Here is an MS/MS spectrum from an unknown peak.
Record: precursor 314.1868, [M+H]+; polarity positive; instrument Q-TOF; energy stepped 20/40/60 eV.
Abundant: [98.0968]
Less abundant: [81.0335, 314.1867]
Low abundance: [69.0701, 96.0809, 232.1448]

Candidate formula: C18H23N3O2
Resolved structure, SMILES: c1cncc(CN(Cc2ccco2)C(=O)CN2CCC(C)C2)c1
